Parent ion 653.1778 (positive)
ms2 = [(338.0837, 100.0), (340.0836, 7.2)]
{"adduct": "[2M+Na]+", "formula": "C14H18FNO4S", "instrument": "Bruker timsTOF Pro 2", "collision_energy": "20 eV", "ccs": "237.3"}
